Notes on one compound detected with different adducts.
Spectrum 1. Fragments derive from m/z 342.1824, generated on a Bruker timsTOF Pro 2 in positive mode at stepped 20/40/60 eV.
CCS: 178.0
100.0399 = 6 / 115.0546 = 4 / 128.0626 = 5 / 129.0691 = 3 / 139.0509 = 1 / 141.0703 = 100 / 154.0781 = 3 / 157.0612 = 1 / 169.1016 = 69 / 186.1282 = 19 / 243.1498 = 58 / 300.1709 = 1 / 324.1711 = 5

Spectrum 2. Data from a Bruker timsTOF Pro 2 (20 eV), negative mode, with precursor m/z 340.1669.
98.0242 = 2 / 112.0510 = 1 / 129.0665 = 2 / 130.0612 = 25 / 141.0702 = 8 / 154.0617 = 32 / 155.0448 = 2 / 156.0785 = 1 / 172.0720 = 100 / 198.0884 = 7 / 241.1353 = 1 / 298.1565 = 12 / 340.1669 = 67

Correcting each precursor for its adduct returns 341.1751 from 342.1824 as [M+H]+, 341.1742 from 340.1669 as [M-H]-.
{"formula": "C19H23N3O3", "fragments": "from the [M+H]+ precursor, 243.1498 C15H19N2O+; 186.1282 C13H16N+; 169.1016 C13H13+; 141.0703 C11H9+; 100.0399 C4H6NO2+", "smiles": "N(CC(=O)NCC(=O)NC(C)Cc1ccc2ccccc2c1)C(C)=O"}
